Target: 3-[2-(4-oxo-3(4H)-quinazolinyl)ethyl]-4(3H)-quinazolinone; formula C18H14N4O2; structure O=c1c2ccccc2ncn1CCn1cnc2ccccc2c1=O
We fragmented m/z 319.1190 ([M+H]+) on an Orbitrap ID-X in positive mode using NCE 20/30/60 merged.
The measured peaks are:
big peaks, over 30%:
173.071	129.044
mid-size peaks, 5 to 30%:
130.028
small peaks, up to 5%:
319.121	186.032	158.037	123.068
